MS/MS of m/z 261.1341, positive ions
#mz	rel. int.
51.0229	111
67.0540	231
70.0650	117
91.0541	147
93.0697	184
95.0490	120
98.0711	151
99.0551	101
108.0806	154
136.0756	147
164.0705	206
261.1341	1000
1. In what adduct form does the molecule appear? [M+H]+
2. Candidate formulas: C13H24OS2 (-0.1 ppm), C10H20ClF3N2 (+0.4 ppm), C8H17ClN8 (+1.4 ppm), C13H16N4O2 (-1.9 ppm), C12H20O6 (+3.2 ppm); 6 CHNOPSFCl formulas within 5 ppm
3. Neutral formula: C13H16N4O2
4. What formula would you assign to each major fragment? 164.0705 C9H10NO2+; 108.0806 C7H10N+; 98.0711 C4H8N3+
5. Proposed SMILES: CC(C)c1cc(C(=O)Nc2ccnn2C)cc(=O)[nH]1
6. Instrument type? Orbitrap ID-X, MSn scans merged into one pseudo-MS2
7. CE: NCE 20/40/45/60 merged
